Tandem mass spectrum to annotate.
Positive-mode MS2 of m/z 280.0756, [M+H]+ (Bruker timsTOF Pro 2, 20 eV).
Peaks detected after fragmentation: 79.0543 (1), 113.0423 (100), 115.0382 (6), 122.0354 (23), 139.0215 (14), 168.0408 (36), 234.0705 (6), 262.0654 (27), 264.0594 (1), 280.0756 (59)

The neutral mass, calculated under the [M+H]+ assumption, is 280.0756 - 1.0073 = 279.0683 Da.
Mass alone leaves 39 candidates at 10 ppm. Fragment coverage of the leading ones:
C12H13N3O3S +2.0 ppm, 99%
C9H14FN3O4S -2.1 ppm, 84%
C7H13F4N3O2S +6.7 ppm, 66%
Final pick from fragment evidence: C12H13N3O3S, at +2.0 ppm, RDBE 8.
My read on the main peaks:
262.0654 C12H12N3O2S+, loss of water (H2O)
234.0705 C11H12N3OS+, loss of formic acid (or H2O + CO) (CH2O2)
168.0408 C6H6N3O3+, loss of C6H8S
139.0215 C7H7OS+, loss of C5H7N3O2
122.0354 C5H4N3O+, loss of C7H10O2S
113.0423 C6H9S+, loss of C6H5N3O3
Product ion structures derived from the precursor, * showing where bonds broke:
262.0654 *C(=O)Cn1ccc(NC(=O)c2cc(C)c(C)s2)n1
234.0705 *Cn1ccc(NC(=O)c2cc(C)c(C)s2)n1
168.0408 *C(=O)Nc1ccn(CC(=O)O)n1
139.0215 *C(=O)c1cc(C)c(C)s1
The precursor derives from 2-[3-(4,5-dimethylthiophene-2-amido)-1H-pyrazol-1-yl]acetic acid (C12H13N3O3S), SMILES Cc1cc(C(=O)Nc2ccn(CC(=O)O)n2)sc1C.
